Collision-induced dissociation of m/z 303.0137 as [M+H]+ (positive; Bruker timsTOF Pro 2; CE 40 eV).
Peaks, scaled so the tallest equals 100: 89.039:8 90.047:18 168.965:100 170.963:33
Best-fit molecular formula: C14H11BrN2O. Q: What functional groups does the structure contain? nitrile, benzene ring, pyridine, aryl bromide. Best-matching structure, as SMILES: Cc1ccn(Cc2ccccc2Br)c(=O)c1C#N.
